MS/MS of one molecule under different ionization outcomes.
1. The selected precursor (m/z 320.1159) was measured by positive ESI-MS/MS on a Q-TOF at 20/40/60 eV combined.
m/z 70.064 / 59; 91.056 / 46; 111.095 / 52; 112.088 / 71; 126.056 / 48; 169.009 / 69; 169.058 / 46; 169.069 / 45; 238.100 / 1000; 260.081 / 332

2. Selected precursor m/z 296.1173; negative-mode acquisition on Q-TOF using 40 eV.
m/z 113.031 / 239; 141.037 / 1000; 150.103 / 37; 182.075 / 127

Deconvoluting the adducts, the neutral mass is 297.1267 from 320.1159 as [M+Na]+, 297.1246 from 296.1173 as [M-H]-.
Q: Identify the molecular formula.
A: C12H19N5O2S
Q: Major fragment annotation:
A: from the [M-H]- precursor, 182.075 C8H12N3S-, 150.103 C8H12N3-
Q: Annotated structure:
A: CC(Sc1nnc(C(C)C)n1C1CC1)C(=O)NC(N)=O
